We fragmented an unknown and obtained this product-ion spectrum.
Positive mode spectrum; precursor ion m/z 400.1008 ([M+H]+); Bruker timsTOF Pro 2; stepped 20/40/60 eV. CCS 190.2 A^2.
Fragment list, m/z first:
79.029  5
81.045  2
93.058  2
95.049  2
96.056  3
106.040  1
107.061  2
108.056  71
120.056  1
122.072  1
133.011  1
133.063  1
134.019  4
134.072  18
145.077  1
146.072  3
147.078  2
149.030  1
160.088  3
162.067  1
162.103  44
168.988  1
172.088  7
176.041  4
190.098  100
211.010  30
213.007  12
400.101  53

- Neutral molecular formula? C19H18ClN5OS
- Elucidated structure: O=C(Nc1nc(-c2ccccc2Cl)cs1)C1CCN(c2cnccn2)CC1
